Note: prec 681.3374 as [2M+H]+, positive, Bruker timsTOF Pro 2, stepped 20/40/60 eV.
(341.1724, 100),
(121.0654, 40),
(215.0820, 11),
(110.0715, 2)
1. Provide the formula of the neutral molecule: C17H20N6O2
2. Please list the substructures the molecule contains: amide; methoxy; benzene ring; pyrazole
3. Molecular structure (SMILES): COc1ccc(Cn2cc(C(=O)NCc3nnc(C)n3C)cn2)cc1
4. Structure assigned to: N-[(4,5-dimethyl-4H-1,2,4-triazol-3-yl)methyl]-1-[(4-methoxyphenyl)methyl]-1H-pyrazole-4-carboxamide
